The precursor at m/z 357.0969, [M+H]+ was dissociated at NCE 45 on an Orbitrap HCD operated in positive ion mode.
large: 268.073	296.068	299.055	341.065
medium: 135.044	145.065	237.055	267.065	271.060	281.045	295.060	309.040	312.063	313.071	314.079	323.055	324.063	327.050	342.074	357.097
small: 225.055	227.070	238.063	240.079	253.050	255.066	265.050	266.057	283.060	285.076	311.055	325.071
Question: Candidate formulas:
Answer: C19H16O7 (+0.1 ppm), C14H13N8O2P (-0.8 ppm), C15H20F4OS2 (+1.3 ppm), C10H13ClF4N8 (+2.4 ppm), C8H9F5N10O (+4.3 ppm); 61 CHNOPSFCl formulas within 5 ppm
Question: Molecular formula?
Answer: C19H16O7
Question: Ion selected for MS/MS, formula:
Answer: C19H17O7+
Question: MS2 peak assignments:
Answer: 341.065 C18H13O7+; 296.068 C17H12O5+; 268.073 C16H12O4+
Question: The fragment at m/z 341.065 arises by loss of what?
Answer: CH4
Question: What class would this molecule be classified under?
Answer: Flavonoids / O-methylated flavonoids
Question: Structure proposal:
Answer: COc1ccc(-c2oc3cc4c(c(OC)c3c(=O)c2OC)OCO4)cc1
